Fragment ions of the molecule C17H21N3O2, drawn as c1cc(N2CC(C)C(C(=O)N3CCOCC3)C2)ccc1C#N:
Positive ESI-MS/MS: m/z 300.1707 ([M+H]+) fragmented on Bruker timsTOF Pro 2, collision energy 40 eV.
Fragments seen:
> [83.050,13]
> [88.077,10]
> [129.045,35]
> [143.061,7]
> [170.085,14]
> [183.092,18]
> [185.108,100]
> [213.103,7]
